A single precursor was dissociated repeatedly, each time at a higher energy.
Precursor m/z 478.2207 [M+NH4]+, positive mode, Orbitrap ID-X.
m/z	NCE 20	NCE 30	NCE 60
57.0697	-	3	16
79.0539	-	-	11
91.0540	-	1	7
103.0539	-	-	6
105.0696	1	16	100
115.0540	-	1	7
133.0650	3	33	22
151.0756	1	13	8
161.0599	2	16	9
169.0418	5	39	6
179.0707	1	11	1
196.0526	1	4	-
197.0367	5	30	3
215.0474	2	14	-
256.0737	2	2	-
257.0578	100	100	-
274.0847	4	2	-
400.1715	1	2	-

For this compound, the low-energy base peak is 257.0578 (C12H14ClO4+) and the high-energy base peak is 105.0696 (C8H9+).
{"formula": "C22H33ClO8", "smiles": "CC(=O)OC1CC2C(COC(=O)CC(C)C)=COC(OC(=O)CC(C)C)C2C1(O)CCl", "name": "Chlorovaltrate K"}
